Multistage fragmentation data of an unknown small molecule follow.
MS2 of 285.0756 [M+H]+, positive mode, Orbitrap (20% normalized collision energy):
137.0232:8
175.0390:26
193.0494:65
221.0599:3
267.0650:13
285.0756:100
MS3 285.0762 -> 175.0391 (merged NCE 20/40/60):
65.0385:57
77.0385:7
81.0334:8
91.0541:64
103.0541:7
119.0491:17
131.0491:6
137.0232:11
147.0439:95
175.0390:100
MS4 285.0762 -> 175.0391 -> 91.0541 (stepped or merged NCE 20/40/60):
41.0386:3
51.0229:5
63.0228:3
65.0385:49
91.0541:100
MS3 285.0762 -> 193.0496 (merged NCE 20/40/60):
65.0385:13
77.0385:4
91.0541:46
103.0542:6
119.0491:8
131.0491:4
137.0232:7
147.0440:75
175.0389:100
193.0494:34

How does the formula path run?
C16H13O5+ -(C6H6O2)-> C10H7O3+ -(C3O3)-> C7H7+
C16H13O5+ -(C6H4O)-> C10H9O4+
{"formula": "C16H12O5", "class": "Phenylpropanoids and polyketides / Homoisoflavonoids", "np_class": "Shikimates and Phenylpropanoids > Flavonoids > Aurones", "name": "Sappanone a", "smiles": "O=C1C(=Cc2ccc(O)c(O)c2)COc2cc(O)ccc21", "reported_from": "Biancaea sappan, Biancaea decapetala"}
